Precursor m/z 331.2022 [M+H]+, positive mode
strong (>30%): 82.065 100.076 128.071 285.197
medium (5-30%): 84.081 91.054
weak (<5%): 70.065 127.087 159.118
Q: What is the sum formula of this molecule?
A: C19H26N2O3
Q: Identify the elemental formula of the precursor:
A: C19H27N2O3+
Q: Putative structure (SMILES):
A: O=C(CN1CCCC1C(=O)O)NCC1(c2ccccc2)CCCC1
Q: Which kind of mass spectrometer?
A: Bruker timsTOF Pro 2
Q: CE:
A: 40 eV
Q: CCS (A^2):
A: 178.2
